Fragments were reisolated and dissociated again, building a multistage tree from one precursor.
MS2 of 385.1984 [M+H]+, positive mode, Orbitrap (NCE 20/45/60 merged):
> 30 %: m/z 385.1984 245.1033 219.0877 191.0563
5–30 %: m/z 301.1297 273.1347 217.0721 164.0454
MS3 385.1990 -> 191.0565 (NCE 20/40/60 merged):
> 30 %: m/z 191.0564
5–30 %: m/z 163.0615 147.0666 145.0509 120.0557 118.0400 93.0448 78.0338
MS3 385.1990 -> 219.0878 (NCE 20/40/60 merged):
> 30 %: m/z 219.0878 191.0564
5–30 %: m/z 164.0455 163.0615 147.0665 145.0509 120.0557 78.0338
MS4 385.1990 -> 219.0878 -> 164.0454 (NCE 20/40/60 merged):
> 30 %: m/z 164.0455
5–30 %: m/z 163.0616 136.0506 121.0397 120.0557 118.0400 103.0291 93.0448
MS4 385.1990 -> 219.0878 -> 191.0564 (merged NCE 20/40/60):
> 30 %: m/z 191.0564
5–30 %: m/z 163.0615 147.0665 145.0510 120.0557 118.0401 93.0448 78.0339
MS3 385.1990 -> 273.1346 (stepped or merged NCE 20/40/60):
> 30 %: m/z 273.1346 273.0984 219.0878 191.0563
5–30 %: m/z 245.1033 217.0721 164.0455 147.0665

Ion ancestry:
C19H25N6O3+ -(C11H18N2O)-> C8H7N4O2+
C19H25N6O3+ -(C9H14N2O)-> C10H11N4O2+ -(C3H5N)-> C7H6N3O2+
C19H25N6O3+ -(C9H14N2O)-> C10H11N4O2+ -(C2H4)-> C8H7N4O2+
C19H25N6O3+ -(C5H8N2O)-> C14H17N4O2+
Elemental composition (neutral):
C19H24N6O3
Suggested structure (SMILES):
CCn1c(N2CCC(c3nc(C(C)C)no3)CC2)nc2cc(C(=O)O)cnc21
